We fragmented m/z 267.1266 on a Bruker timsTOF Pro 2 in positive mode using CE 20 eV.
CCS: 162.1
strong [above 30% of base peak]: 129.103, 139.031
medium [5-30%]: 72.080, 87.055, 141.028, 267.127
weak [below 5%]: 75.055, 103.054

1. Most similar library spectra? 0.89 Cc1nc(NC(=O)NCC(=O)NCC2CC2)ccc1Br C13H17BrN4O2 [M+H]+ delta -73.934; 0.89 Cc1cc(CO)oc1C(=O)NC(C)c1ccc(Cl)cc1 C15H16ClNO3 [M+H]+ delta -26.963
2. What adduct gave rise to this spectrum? [M+H]+
3. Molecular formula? C14H19ClN2O
4. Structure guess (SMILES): CC(c1ccc(Cl)cc1)N(C)C(=O)NCC1CC1
